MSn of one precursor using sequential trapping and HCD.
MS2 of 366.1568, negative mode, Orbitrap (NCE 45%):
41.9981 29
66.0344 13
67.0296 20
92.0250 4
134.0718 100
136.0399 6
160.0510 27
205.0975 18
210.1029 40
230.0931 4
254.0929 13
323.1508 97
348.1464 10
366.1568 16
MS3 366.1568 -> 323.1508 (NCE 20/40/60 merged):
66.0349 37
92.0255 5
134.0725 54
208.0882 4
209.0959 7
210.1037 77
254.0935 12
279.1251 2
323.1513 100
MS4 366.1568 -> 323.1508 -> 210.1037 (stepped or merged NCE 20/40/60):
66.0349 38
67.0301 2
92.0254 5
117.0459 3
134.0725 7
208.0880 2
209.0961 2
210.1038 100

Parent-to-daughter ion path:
C19H20N5O3- -(CHNO)-> C18H19N4O2- -(C5H7NO2)-> C13H12N3-
1. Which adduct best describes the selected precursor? [M-H]-
2. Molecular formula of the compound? C19H21N5O3
3. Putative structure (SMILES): c1(C2CC2)ncc(C(=O)Nc2cccc(C(=O)N3CCOCC3)c2)c(N)n1
4. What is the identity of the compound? 4-amino-2-cyclopropyl-N-[3-(morpholine-4-carbonyl)phenyl]pyrimidine-5-carboxamide
